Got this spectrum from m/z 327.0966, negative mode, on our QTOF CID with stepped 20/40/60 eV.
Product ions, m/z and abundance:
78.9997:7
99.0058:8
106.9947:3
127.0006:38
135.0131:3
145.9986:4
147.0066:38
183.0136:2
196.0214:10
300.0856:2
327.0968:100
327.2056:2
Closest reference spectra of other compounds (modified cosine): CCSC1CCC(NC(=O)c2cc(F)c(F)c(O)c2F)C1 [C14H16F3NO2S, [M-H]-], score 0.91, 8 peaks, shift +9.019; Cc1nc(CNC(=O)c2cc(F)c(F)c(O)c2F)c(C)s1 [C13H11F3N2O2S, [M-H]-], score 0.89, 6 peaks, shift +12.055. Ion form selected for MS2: [M-H]-. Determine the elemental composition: C15H15F3N2O3. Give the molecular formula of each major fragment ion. 196.0214 C9H4F2NO2-; 147.0066 C6H2F3O-; 127.0006 C6HF2O-. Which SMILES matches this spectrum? C(CNC(=O)c1cc(F)c(F)c(O)c1F)Cc1c(C)noc1C.
